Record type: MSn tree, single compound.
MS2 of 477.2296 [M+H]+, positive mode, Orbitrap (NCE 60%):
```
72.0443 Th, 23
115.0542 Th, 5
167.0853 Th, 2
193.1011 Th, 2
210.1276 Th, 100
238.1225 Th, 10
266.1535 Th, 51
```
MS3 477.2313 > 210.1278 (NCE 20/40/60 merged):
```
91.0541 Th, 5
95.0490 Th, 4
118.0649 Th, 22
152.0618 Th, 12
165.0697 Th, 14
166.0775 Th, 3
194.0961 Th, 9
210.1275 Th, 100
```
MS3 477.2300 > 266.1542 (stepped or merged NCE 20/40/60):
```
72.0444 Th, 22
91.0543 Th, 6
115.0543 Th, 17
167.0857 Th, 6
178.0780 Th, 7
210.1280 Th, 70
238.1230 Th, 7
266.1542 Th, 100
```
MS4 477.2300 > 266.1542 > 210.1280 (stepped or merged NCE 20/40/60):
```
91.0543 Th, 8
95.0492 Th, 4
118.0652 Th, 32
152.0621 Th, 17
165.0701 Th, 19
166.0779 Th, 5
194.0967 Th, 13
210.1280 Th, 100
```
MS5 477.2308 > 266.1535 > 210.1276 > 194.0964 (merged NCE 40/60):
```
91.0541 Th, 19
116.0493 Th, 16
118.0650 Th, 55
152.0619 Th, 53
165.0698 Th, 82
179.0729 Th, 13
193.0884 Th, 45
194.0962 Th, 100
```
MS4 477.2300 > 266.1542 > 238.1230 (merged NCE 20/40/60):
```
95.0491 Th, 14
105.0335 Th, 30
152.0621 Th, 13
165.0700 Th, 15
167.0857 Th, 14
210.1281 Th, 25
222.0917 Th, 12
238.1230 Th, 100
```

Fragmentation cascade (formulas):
C29H34ClN2O2+ -(C14H18ClNO2)-> C15H16N+
C29H34ClN2O2+ -(C11H14ClNO)-> C18H20NO+ -(C3H4O)-> C15H16N+ -(CH4)-> C14H12N+
C29H34ClN2O2+ -(C11H14ClNO)-> C18H20NO+ -(C2H4)-> C16H16NO+
FORMULA	C29H33ClN2O2
SMILES	CN(C)C(=O)C(CCN1CCC(O)(c2ccc(Cl)cc2)CC1)(c1ccccc1)c1ccccc1
NAME	loperamide
